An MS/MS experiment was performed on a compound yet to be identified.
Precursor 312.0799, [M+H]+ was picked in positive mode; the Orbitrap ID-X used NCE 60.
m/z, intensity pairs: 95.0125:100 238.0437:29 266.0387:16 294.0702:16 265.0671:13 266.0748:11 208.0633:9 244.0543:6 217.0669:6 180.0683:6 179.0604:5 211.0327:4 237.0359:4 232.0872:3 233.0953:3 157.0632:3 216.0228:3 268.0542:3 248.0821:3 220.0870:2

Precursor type [M+H]+; M(neutral) = 312.0799 - 1.0073 = 311.0726 Da.
Considering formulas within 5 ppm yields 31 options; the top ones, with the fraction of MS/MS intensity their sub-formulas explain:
C15H15ClFNO3 +0.6 ppm, 80%
C16H13N3O2S -0.7 ppm, 100%
C10H12F3N3O5 -0.9 ppm, 86%
C11H16F2NO5P -2.5 ppm, 81%
Checked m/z 232.0872 again - fits C15H10N3+ under C16H13N3O2S, nothing fits under C10H12F3N3O5.
Selected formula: C16H13N3O2S (error -0.7 ppm, RDBE 12).
Working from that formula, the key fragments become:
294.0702 C16H12N3OS+, loss of water (H2O)
266.0748 C15H12N3S+, loss of CH2O2
266.0387 C14H8N3OS+, loss of C2H6O
265.0671 C15H11N3S+, loss of CH3O2
244.0543 C12H10N3OS+, loss of C4H4O
238.0437 C13H8N3S+, loss of C3H6O2
233.0953 C15H11N3+, loss of CH3O2S
232.0872 C15H10N3+, loss of CH4O2S
95.0125 C5H3O2+, loss of C11H11N3S
Likely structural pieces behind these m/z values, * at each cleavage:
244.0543 *C(=O)Nc1ccccc1-c1cn2c(n1)SCC2
95.0125 *C(=O)c1ccco1
Best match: C(=O)(Nc1ccccc1-c1cn2c(n1)SCC2)c1ccco1 [C16H13N3O2S]
